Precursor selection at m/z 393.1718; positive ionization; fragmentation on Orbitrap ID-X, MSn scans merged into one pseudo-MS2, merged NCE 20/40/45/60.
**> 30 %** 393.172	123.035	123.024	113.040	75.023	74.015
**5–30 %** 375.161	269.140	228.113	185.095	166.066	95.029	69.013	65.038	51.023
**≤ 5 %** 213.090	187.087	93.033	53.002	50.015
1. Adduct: [M+H]+
2. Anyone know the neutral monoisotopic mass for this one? 392.1649
3. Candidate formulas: C14H25FN6O4S (+0.8 ppm), C22H21FN4O2 (-0.8 ppm), C11H30Cl2N8OS (+1.2 ppm), C10H30ClN8O2PS (+1.7 ppm), C25H20N4O (+2.1 ppm); 56 CHNOPSFCl formulas within 5 ppm
4. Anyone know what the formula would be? C22H21FN4O2
5. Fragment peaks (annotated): 123.024 C7H4FO+; 95.029 C6H4F+; 75.023 C6H3+
6. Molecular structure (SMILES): COc1ccc(-c2ccc(N3CCN(C(=O)c4cccc(F)c4)CC3)nn2)cc1
